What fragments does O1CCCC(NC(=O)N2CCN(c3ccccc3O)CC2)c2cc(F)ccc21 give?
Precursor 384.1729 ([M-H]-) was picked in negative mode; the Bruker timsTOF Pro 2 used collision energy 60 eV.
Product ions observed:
m/z 93.035: 30 C6H5O- | 107.038: 716 C6H5NO- | 108.045: 379 C6H6NO- | 118.031: 45 | 120.045: 173 C7H6NO- | 122.060: 22 C7H8NO- | 134.061: 30 C8H8NO- | 175.087: 54 C10H11N2O- | 177.103: 999 C10H13N2O-
CCS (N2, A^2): 186.4
